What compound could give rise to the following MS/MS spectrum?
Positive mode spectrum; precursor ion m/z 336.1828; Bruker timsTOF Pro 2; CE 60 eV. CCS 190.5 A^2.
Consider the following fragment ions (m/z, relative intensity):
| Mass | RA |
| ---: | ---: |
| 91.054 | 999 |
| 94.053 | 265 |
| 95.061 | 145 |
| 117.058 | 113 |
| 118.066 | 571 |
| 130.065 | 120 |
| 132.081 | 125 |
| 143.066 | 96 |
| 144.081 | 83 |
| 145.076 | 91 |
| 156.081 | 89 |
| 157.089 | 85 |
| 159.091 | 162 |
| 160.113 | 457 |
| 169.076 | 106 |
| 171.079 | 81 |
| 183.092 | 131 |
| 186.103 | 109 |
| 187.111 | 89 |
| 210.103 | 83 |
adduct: [M+H]+
precursor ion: C19H22N5O+
formula: C19H21N5O
groups: amide; benzene ring; pyrazole
smiles: CCCc1c(NC(=O)c2cnnc(C)c2)cnn1-c1ccc(C)cc1
